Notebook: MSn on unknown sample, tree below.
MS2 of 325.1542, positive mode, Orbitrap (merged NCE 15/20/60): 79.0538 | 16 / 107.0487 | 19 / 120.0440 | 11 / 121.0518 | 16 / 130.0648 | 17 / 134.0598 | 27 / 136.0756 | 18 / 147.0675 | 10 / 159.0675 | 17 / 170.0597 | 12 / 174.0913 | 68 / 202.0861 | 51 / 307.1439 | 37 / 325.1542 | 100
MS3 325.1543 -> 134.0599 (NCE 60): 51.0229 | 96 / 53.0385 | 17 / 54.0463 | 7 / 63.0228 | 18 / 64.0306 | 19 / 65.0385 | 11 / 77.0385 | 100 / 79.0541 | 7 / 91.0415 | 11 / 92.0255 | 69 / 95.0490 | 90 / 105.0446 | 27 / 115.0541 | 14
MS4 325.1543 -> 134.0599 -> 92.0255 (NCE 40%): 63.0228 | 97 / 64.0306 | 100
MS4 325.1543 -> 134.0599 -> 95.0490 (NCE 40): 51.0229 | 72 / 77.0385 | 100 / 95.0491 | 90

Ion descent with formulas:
C19H21N2O3+ -(C11H13NO2)-> C8H8NO+ -(C2H4N)-> C6H4O+
C19H21N2O3+ -(C11H13NO2)-> C8H8NO+ -(C2HN)-> C6H7O+
- Precursor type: [M+H]+
- Which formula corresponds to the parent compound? C19H20N2O3
- Inferred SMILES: COc1ccccc1NC1C=CC(=O)C1Nc1ccccc1OC
- Annotated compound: 4,5-bis(2-methoxyanilino)-2-cyclopenten-1-one
